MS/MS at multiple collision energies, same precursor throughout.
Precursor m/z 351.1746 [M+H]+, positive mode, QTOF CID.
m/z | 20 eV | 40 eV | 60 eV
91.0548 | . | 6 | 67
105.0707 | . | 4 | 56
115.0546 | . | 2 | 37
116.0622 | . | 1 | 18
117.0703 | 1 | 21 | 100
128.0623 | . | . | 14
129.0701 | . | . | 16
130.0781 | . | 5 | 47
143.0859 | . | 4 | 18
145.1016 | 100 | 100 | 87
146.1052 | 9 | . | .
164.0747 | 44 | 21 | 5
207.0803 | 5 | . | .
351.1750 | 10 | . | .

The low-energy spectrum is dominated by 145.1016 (C11H13+), the high-energy spectrum by 117.0703 (C9H9+).
Q: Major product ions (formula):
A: 164.0747 C6H14NO2S+, 145.1016 C11H13+, 143.0859 C11H11+, 130.0781 C10H10+, 129.0701 C10H9+, 128.0623 C10H8+, 117.0703 C9H9+, 116.0622 C9H8+
Q: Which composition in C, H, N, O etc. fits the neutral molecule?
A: C18H26N2O3S
Q: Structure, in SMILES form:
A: CC1C(C)S(=O)(=O)CCN1C(=O)NC1CCCCc2ccccc21
